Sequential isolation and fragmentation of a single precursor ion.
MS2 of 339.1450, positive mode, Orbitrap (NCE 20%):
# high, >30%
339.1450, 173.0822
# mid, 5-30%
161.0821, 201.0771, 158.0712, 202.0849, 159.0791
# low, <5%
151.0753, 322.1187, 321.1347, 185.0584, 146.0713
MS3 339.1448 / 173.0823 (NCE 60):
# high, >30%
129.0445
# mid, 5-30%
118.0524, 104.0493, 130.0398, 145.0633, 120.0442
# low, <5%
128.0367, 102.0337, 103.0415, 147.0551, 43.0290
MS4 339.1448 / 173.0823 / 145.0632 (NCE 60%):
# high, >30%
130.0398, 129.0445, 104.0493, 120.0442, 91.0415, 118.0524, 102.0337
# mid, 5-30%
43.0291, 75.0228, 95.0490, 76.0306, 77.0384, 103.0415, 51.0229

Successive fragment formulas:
C18H19N4O3+, minus C9H10O3 gives C9H9N4+, minus CH2N gives C8H7N3+
Adduct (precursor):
[M+H]+
Composition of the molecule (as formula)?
C18H18N4O3
Inferred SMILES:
CCOc1ccccc1OCC(=O)NN=C1N=C(N)c2ccccc21
